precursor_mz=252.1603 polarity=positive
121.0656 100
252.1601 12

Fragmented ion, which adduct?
[M+H]+
Calculate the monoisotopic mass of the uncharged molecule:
251.1521
Candidate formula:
C14H21NO3
Substructure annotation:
phenol; alcohol; secondary amine; benzene ring
Best-matching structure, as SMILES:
Cc1ccc(CNC2(CCO)CCOC2)cc1O
Which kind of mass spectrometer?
Bruker timsTOF Pro 2
Energy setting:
20 eV
Collision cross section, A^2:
161.5
